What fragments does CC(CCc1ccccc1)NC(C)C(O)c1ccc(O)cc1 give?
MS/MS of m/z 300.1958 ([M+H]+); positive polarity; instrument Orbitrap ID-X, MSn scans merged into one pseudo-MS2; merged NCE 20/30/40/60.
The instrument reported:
- LARGE (over 30%): 91.0541 [C7H7+] / 105.0697 [C8H9+] / 150.0914 [C9H12NO+] / 282.1851 [C19H24NO+]
- MEDIUM (5 to 30%): 56.0493 [C3H6N+] / 79.0540 [C6H7+] / 133.0647 [C9H9O+] / 135.0805 [C9H11O+] / 150.1275 [C10H16N+] / 178.1228 [C11H16NO+] / 300.1958 [C19H26NO2+]
- SMALL (up to 5%): 65.0384 [C5H5+] / 95.0490 [C6H7O+] / 103.0541 [C8H7+] / 107.0490 [C7H7O+] / 109.0647 [C7H9O+] / 115.0541 [C9H7+] / 133.1012 [C10H13+] / 135.0678 [C8H9NO+] / 151.0754 [C9H11O2+]
